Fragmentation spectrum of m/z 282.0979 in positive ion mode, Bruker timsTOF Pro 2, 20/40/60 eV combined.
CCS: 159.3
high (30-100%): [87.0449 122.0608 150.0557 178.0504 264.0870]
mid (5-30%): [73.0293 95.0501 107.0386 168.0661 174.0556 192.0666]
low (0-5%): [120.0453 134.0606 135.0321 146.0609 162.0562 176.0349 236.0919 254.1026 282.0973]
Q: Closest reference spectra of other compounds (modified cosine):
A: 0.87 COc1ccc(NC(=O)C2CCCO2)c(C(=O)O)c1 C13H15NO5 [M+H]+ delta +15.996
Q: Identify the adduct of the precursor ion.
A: [M+H]+
Q: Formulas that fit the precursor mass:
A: C10H16FNO7 (-1.6 ppm), C14H11N5O2 (-2.3 ppm), C13H15NO6 (+2.4 ppm), C9H14F3N5S (-5.6 ppm), C12H10F3N5 (+6.4 ppm); 23 CHNOPSFCl formulas within 10 ppm
Q: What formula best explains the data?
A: C13H15NO6
Q: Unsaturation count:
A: 7
Q: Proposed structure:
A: COc1ccc(NC(=O)C2COCCO2)c(C(=O)O)c1
Q: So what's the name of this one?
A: 2-(1,4-dioxane-2-amido)-5-methoxybenzoic acid
